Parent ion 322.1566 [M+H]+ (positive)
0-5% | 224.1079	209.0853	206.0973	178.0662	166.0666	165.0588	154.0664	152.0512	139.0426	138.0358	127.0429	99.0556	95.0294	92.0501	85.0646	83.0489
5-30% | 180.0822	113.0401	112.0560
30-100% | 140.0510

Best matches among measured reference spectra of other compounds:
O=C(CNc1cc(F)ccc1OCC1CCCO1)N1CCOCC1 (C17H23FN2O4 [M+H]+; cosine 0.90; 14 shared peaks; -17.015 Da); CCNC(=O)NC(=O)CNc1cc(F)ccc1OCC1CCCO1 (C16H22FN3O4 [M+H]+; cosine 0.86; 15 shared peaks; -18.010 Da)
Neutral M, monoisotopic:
321.1489
Formula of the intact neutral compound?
C16H20FN3O3
Major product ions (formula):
224.1079 C12H15FNO2+; 180.0822 C10H11FNO+; 166.0666 C9H9FNO+; 152.0512 C8H7FNO+; 140.0510 C7H7FNO+; 113.0401 C6H6FO+; 112.0560 C6H7FN+; 95.0294 C6H4F+
Detected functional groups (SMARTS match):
aniline nitrogen; benzene ring; aryl fluoride
Proposed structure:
CCc1noc(CNc2cc(F)ccc2OCC2CCCO2)n1
Instrument:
Bruker timsTOF Pro 2
Collision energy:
40 eV
CCS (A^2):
174.0
